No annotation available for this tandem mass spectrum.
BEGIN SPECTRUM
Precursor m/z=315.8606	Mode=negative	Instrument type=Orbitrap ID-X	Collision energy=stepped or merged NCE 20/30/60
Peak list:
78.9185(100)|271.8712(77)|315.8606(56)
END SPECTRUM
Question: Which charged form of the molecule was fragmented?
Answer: [M-H]-
Question: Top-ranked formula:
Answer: C9H5Br2NO2
Question: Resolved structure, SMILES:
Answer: O=C(O)c1c[nH]c2cc(Br)c(Br)cc12
